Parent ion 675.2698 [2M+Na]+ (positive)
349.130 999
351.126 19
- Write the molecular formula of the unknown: C16H23ClN2O3
- Formula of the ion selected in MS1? C32H46Cl2N4NaO6+
- Which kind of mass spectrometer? Bruker timsTOF Pro 2
- Which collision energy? stepped 20/40/60 eV
- Collision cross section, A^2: 252.2
